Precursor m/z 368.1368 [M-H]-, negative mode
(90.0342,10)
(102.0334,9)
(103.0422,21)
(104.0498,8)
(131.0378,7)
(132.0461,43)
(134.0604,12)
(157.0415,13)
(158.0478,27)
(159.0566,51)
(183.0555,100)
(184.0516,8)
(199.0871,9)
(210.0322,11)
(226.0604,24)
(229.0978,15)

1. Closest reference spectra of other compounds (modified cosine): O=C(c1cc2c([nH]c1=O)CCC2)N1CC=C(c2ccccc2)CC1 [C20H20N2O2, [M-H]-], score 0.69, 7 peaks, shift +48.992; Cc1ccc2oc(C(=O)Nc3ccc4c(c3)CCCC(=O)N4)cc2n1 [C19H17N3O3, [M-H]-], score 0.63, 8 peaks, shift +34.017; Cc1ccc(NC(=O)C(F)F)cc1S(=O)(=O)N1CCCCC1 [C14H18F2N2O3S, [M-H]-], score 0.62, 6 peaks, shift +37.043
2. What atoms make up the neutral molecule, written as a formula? C18H19N5O4
3. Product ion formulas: 229.0978 C13H13N2O2-, 183.0555 C11H7N2O-, 159.0566 C9H7N2O-
4. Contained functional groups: carboxylic acid; amide; pyridine; pyrazole
5. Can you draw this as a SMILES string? CC(C)c1noc2nc(C3CC3)cc(C(=O)Nc3cnn(CC(=O)O)c3)c12
6. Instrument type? Bruker timsTOF Pro 2
7. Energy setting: 60 eV
8. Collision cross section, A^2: 204.2
